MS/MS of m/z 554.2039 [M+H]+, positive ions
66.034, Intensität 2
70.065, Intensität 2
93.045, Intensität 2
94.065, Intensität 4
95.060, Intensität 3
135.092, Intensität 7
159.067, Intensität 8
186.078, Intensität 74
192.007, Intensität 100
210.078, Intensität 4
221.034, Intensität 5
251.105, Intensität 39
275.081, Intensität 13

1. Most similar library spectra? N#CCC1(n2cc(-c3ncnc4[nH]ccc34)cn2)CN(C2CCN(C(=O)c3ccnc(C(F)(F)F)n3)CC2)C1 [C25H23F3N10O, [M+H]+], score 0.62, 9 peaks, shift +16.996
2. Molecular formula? C26H23F4N9O
3. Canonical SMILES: N#CCC1(n2cc(-c3ncnc4[nH]ccc34)cn2)CN(C2CCN(C(=O)c3ccnc(C(F)(F)F)c3F)CC2)C1
4. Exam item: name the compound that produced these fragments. Itacitinib
5. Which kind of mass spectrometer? Orbitrap ID-X
6. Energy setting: NCE 60%
